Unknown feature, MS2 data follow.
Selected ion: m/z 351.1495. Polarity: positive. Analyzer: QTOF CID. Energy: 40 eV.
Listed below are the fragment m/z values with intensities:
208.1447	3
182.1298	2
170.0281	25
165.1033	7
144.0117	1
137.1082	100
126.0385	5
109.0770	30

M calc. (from [M+H]+): 351.1495 - 1.0073 = 350.1422 Da
Taking C16H22N4O3S from the 70 candidates at 10 ppm (+2.7 ppm error, RDBE 8).
How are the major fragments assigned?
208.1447 C11H18N3O+, loss of C5H5NO2S
170.0281 C7H8NO2S+, loss of C9H15N3O
165.1033 C9H13N2O+, loss of C7H10N2O2S
137.1082 C8H13N2+, loss of C8H10N2O3S
126.0385 C6H8NS+, loss of C10H15N3O3
109.0770 C6H9N2+, loss of C10H14N2O3S
Fragments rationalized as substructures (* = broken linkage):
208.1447 *C(C)NC(=O)Cc1c(C)nn(CC)c1C
170.0281 *C(C)c1nc(C)c(C(=O)O)s1
165.1033 *C(=O)Cc1c(C)nn(CC)c1C
137.1082 *Cc1c(C)nn(CC)c1C
Formula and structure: C16H22N4O3S; CCn1nc(C)c(CC(=O)NC(C)c2nc(C)c(C(=O)O)s2)c1C
